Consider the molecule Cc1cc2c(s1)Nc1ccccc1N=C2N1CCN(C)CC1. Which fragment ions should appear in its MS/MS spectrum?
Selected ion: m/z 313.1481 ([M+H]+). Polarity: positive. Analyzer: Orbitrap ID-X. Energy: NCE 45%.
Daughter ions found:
<p m="256.0899" h="100"/> / <p m="84.0807" h="51"/> / <p m="213.0481" h="31"/> /
<p m="198.0244" h="18"/> / <p m="282.1057" h="12"/> / <p m="42.0339" h="9"/> /
<p m="169.0759" h="6"/> / <p m="180.0682" h="6"/> / <p m="222.1025" h="4"/> /
<p m="212.0402" h="4"/> / <p m="58.0651" h="4"/> / <p m="223.1105" h="3"/> /
<p m="186.0373" h="3"/> / <p m="227.0637" h="3"/> / <p m="239.0636" h="2"/> /
<p m="85.0758" h="2"/>
